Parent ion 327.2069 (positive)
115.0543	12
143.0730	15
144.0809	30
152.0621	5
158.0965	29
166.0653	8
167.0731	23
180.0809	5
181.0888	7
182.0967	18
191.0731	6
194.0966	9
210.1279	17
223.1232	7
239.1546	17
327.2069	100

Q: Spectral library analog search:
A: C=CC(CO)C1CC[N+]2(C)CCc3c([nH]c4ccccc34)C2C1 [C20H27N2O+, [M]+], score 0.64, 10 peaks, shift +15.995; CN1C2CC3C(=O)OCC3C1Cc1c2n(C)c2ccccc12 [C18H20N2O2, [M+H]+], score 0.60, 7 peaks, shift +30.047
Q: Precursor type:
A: [M+H]+
Q: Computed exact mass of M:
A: 326.1994
Q: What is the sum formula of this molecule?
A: C20H26N2O2
Q: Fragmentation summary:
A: 210.1279 C15H16N+; 182.0967 C13H12N+; 167.0731 C12H9N+; 158.0965 C11H12N+; 144.0809 C10H10N+
Q: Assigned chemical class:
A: Ajmaline-sarpagine alkaloids
Q: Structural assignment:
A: CCC1C2CC3C4N(C)c5ccccc5C45CC(C2C5O)N3C1O
Q: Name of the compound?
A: Aritmina
Q: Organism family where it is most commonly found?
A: Apocynaceae
Q: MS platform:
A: Orbitrap ID-X, MSn scans merged into one pseudo-MS2
Q: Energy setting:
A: NCE 20/40/60 merged
